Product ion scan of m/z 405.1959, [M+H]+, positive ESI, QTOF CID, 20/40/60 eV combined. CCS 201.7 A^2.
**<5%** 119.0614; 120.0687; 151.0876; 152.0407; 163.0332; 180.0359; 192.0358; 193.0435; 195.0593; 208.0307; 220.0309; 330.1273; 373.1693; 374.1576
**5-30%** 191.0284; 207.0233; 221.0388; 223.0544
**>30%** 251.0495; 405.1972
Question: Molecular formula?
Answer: C20H28N4O3S
Question: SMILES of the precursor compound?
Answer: COCc1nc(OC)c2c(C)c(C(=O)N3CCC4(CCCN4C)CC3)sc2n1
